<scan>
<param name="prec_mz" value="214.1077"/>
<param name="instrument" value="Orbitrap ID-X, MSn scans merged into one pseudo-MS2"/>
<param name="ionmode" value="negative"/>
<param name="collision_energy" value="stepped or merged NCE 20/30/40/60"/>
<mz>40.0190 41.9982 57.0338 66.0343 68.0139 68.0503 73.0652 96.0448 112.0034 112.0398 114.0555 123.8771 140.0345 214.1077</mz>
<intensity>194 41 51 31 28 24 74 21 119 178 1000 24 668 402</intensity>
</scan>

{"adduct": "[M-H]-", "neutral_mass": "215.1158", "precursor_ion": "C10H16NO4-", "fragments": "140.0345 C6H6NO3-; 114.0555 C5H8NO2-; 112.0398 C5H6NO2-; 112.0034 C4H2NO3-; 73.0652 C4H9O-; 57.0338 C3H5O-; 41.9982 CNO-; 40.0190 C2H2N-", "neutral_losses": "C5H8O2 (a Boc group, as isobutene + CO2) to 114.0555", "diagnostic_ions": "41.9982 = cyanate", "formula": "C10H17NO4", "rdbe": "3", "class": "Amino acids, peptides, and analogues", "groups": "carboxylic acid, carbamate, pyrrolidine", "smiles": "CC(C)(C)OC(=O)N1CCCC1C(=O)O", "name": "N-Boc-D-proline"}
